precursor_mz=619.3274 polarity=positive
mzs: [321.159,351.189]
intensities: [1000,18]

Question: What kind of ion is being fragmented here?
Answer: [2M+Na]+
Question: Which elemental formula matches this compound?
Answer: C18H22N2O2
Question: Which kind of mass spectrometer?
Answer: Bruker timsTOF Pro 2
Question: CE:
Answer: 20 eV
Question: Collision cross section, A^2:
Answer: 240.6
